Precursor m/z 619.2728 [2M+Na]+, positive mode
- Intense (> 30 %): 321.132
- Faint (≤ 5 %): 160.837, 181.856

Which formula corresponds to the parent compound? C16H18N4O2. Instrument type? Bruker timsTOF Pro 2. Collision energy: 40 eV. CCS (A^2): 248.7.
